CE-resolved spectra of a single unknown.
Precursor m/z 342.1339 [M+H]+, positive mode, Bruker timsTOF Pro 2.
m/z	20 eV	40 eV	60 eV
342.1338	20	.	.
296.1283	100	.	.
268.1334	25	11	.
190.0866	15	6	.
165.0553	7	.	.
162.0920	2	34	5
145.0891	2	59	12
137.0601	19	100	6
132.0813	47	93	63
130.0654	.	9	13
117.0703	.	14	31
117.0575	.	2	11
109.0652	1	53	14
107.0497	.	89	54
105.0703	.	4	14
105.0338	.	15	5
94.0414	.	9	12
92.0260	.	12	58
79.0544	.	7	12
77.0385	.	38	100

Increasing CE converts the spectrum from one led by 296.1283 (C18H18NO3+) to one led by 77.0385 (C6H5+).
- What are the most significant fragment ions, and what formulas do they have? 296.1283 C18H18NO3+; 268.1334 C17H18NO2+; 190.0866 C11H12NO2+; 162.0920 C10H12NO+; 145.0891 C10H11N+; 137.0601 C8H9O2+; 132.0813 C9H10N+; 130.0654 C9H8N+
- What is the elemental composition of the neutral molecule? C19H19NO5
- Best-matching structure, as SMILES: OC(=O)C1c2ccccc2CCN1C(=O)COc1cccc(OC)c1
- Proposed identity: 2-[2-(3-methoxyphenoxy)acetyl]-1,2,3,4-tetrahydroisoquinoline-1-carboxylic acid
